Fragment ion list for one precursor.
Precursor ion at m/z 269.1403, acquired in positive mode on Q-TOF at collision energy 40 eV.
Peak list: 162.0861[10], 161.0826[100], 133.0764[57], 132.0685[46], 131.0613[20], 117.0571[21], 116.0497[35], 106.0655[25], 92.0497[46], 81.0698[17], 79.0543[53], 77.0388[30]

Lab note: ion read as [M+H]+, so M = 269.1403 - 1.0073 = 268.1330 Da.
10 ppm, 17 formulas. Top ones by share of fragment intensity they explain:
C12H17FN4O2 -2.0 ppm, 100%
C15H16N4O +2.3 ppm, 98%
C13H21N2O2P -3.9 ppm, 98%
C8H13FN10 +8.0 ppm, 98%
Fragment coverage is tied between C15H16N4O and C12H17FN4O2; the assignment is C15H16N4O (+2.3 ppm, RDBE 10).
Major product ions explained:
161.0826 C8H9N4+, loss of C7H8O
116.0497 C8H6N+, loss of C7H11N3O
92.0497 C6H6N+, loss of C9H11N3O
79.0543 C6H7+, loss of C9H10N4O
77.0388 C6H5+, loss of C9H12N4O; phenyl
Best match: N-[2-(1H-1,2,3-triazol-1-yl)phenyl]hept-6-ynamide (C15H16N4O), SMILES C(#C)CCCCC(=O)Nc1ccccc1-n1ccnn1
